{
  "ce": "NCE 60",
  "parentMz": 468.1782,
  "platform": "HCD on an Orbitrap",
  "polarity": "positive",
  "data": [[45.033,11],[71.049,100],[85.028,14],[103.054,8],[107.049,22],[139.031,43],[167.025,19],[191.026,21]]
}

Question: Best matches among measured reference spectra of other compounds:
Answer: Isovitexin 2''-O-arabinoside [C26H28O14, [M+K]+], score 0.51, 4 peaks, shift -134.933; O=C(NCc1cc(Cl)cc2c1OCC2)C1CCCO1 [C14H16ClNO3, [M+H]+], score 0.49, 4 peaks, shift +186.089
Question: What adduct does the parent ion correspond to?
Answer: [M+NH4]+
Question: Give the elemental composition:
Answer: C23H27ClO7
Question: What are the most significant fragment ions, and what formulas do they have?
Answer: 191.026 C11H8ClO+; 167.025 C9H8ClO+; 139.031 C8H8Cl+; 107.049 C7H7O+; 103.054 C8H7+; 85.028 C4H5O2+; 71.049 C4H7O+; 45.033 C2H5O+
Question: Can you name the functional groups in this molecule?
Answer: alcohol, benzene ring, aryl chloride
Question: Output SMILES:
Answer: OCC1OC(c2ccc(Cl)c(Cc3ccc(OC4CCOC4)cc3)c2)C(O)C(O)C1O
Question: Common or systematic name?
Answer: Empagliflozin
